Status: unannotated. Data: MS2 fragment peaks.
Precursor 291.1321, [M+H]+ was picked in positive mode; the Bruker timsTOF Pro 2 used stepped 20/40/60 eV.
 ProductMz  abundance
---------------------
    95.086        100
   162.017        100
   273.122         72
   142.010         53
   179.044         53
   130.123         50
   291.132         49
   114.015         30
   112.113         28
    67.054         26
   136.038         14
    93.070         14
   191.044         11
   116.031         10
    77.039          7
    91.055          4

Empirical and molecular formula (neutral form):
C13H17F3N2O2
Give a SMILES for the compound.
O=C(NCC1(CCO)CCC1)c1ccc(C(F)(F)F)[nH]1
